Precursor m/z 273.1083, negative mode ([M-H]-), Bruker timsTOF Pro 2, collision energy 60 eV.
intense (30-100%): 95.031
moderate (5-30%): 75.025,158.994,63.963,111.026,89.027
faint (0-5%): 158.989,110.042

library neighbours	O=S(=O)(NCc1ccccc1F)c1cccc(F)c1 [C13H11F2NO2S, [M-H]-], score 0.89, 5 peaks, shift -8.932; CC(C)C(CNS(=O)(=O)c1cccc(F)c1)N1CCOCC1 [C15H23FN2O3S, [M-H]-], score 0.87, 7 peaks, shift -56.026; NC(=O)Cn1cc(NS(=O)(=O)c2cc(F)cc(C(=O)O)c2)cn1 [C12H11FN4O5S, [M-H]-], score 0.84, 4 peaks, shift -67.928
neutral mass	274.1151
candidate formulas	C12H16F6 (-0.2 ppm), C12H19FN2O2S (+1.6 ppm), C7H14F4N6O (-3.4 ppm), C12H14N6O2 (-8.2 ppm); 24 CHNOPSFCl formulas within 10 ppm
formula	C12H19FN2O2S
precursor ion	C12H18FN2O2S-
smiles	CCC(N)(CC)CNS(=O)(=O)c1cccc(F)c1
name	N-(2-amino-2-ethylbutyl)-3-fluorobenzene-1-sulfonamide
